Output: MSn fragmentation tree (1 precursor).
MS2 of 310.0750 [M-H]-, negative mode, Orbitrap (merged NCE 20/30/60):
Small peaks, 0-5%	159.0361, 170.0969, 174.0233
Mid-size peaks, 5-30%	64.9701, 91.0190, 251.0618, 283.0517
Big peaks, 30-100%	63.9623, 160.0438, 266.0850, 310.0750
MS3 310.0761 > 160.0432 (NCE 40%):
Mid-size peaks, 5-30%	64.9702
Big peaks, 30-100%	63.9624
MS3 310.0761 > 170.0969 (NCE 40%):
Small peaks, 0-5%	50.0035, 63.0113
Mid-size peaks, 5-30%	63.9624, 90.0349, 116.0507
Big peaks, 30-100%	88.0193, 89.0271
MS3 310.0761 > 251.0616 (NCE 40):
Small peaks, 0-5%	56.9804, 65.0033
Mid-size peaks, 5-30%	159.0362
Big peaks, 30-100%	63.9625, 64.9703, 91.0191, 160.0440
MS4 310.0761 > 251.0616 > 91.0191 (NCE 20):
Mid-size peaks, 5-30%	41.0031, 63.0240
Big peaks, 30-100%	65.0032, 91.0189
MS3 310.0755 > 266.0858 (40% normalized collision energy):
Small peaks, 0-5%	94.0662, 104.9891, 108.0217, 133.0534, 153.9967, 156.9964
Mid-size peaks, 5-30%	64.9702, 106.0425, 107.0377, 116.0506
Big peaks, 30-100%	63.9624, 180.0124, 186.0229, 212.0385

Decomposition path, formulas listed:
C14H16NO5S- -(C8H6O3)-> C6H10NO2S-
C14H16NO5S- -(C2H3O2)-> C12H13NO3S- -(C6H10NO2S)-> C6H3O-
C14H16NO5S- -(CO2)-> C13H16NO3S-
Question: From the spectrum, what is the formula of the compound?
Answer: C14H17NO5S
Question: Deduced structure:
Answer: COc1cc(C(=O)O)ccc1S(=O)(=O)NC1CC=CCC1
